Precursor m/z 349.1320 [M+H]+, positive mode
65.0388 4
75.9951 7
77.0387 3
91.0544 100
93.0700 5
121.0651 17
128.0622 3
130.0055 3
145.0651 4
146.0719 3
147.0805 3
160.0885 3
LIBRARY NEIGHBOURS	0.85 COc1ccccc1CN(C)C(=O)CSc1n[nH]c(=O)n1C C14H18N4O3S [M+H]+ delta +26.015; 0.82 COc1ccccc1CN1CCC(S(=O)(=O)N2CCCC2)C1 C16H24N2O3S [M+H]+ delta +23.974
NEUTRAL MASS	348.1241
CANDIDATE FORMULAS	C18H21ClN2O3 (+1.9 ppm), C11H23F2N2O6P (-4.2 ppm), C13H22Cl2N6O (+4.3 ppm), C12H22ClN6O2P (+4.8 ppm); 90 CHNOPSFCl formulas within 10 ppm
FORMULA	C18H21ClN2O3
PRECURSOR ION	C18H22ClN2O3+
FRAGMENTS	121.0651 C8H9O+, 91.0544 C7H7+, 75.9951 C2H3ClN+
SMILES	COc1ccccc1CC1CCCN1C(=O)Cc1c(C)noc1Cl
INSTRUMENT	Bruker timsTOF Pro 2
COLLISION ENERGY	60 eV
CCS	175.6
